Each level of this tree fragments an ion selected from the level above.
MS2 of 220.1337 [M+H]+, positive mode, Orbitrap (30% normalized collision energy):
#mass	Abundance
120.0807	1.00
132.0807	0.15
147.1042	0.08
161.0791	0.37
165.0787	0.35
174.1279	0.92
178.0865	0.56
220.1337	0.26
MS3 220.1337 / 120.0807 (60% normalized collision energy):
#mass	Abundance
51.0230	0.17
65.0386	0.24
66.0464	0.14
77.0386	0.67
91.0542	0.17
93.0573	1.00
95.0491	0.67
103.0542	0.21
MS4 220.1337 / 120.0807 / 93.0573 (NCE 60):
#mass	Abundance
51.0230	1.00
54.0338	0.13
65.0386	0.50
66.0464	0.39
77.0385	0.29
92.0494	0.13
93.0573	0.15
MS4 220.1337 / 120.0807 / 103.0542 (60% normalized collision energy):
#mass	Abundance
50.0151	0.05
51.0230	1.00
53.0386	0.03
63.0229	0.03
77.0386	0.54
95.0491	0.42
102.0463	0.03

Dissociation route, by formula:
C13H18NO2+, minus C5H8O2 gives C8H10N+, minus C2H3 gives C6H7N+
C13H18NO2+, minus C5H8O2 gives C8H10N+, minus H3N gives C8H7+
{"formula": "C13H17NO2", "class": "Phenylpropanoids and polyketides > Phenylpropanoic acids", "smiles": "C=C(C)CNc1ccc(C(C)C(=O)O)cc1", "name": "alminoprofen"}
